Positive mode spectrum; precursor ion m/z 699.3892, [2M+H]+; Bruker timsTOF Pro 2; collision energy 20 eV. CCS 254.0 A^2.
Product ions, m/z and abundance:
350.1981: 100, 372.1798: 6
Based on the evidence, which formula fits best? C20H23N5O. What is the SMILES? CCn1cnnc1CNC(=O)NCc1cccc(-c2cccc(C)c2)c1.
